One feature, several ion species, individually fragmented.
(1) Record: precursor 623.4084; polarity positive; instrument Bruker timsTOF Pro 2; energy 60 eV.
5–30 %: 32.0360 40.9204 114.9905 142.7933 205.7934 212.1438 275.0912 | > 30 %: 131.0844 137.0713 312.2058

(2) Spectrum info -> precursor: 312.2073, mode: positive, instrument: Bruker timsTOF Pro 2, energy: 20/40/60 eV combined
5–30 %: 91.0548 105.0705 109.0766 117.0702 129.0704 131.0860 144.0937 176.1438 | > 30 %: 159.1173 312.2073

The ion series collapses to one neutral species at 311.2006 from 623.4084 as [2M+H]+, 311.2000 from 312.2073 as [M+H]+.
1. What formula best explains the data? C19H25N3O
2. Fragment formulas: from the [2M+H]+ precursor, 312.2058 C19H26N3O+, 212.1438 C15H18N+, 137.0713 C7H9N2O+, 131.0844 C10H11+
3. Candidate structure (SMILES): Cc1ccc2c(c1)CN(C(=O)C(C)c1cnn(C)c1)C(C)(C)C2
